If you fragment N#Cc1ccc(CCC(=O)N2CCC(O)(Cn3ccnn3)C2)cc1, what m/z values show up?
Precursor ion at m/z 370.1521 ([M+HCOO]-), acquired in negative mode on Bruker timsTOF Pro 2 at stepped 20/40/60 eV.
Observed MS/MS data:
# dominant (> 30 %)
241.099 [C14H13N2O2-]
# intermediate (5–30 %)
68.025 [C2H2N3-] 324.151 370.151
